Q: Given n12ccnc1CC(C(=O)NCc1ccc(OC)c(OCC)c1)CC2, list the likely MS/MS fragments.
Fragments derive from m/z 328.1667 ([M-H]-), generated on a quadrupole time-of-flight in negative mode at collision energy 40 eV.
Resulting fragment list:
121.077:535 135.034:269 136.040:999 147.055:136 163.028:96 164.072:784 164.081:276 175.067:105 204.067:421 233.110:89 284.102:602
